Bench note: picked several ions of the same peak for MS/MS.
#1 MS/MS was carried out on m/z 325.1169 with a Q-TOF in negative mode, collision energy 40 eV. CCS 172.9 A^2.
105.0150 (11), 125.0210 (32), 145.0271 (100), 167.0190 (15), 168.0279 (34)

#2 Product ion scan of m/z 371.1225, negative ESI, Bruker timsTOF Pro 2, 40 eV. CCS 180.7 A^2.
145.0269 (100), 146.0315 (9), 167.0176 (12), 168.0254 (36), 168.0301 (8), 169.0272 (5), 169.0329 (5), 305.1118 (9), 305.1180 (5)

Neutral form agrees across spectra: 326.1242 from 325.1169 as [M-H]-; 326.1243 from 371.1225 as [M+HCOO]-.
FORMULA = C16H17F3N2O2
FRAGMENTS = from the [M+HCOO]- precursor, 145.0269 C7H4F3-
SMILES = Fc1cc(F)c(CC(=O)NC2CCC(=O)NC2C2CC2)cc1F
NAME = N-[(2S,3R)-2-cyclopropyl-6-oxopiperidin-3-yl]-2-(2,4,5-trifluorophenyl)acetamide
